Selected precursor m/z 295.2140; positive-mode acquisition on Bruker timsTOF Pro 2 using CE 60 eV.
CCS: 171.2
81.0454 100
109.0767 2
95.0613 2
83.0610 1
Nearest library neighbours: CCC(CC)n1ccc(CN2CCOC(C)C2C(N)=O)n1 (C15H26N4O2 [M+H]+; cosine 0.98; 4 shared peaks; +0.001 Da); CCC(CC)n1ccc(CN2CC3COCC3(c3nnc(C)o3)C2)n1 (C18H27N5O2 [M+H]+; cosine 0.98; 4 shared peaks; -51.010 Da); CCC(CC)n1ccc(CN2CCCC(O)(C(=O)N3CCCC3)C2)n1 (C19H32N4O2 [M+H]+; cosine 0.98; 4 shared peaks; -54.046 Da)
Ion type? [M+H]+
Suggest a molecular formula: C15H26N4O2
Annotate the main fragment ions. 81.0454 C4H5N2+
Translate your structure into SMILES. C(CC)(CC)n1ccc(CN2CC(OC)CC2C(N)=O)n1
